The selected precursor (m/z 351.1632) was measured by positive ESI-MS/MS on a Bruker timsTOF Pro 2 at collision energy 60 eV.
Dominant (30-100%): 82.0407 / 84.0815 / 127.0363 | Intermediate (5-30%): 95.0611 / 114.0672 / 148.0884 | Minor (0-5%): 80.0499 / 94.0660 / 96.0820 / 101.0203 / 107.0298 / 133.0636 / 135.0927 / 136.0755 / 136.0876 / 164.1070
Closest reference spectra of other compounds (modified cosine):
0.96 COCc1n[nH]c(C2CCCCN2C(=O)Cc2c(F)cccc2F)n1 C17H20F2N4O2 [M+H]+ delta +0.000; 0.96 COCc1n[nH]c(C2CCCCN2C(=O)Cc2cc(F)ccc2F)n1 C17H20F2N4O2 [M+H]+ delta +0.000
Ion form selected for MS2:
[M+H]+
MolecularFormula:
C17H20F2N4O2
Fragment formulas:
127.0363 C7H5F2+; 114.0672 C4H8N3O+; 84.0815 C5H10N+
Total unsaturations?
9
Proposed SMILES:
c1(F)cc(F)ccc1CC(=O)N1CCCCC1c1nc(COC)n[nH]1
